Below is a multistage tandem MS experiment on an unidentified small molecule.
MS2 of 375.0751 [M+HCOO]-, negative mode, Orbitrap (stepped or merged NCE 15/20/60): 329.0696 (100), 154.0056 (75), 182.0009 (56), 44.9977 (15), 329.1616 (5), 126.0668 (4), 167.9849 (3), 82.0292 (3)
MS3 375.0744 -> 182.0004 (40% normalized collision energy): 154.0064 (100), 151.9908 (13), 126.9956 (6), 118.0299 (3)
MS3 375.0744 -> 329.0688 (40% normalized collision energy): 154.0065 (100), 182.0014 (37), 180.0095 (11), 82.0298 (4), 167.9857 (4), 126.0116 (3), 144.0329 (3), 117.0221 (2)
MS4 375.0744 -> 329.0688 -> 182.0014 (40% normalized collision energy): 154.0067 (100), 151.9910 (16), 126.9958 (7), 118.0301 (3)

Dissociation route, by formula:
C18H16ClN2O5- -(C10H11NO3)-> C8H5ClNO2-
C18H16ClN2O5- -(CH2O2)-> C17H14ClN2O3- -(C9H9NO)-> C8H5ClNO2-
Question: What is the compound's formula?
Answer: C17H15ClN2O3
Question: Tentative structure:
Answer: n1(CC(=O)NC(C)c2ccccc2)c(=O)oc2ccc(Cl)cc21
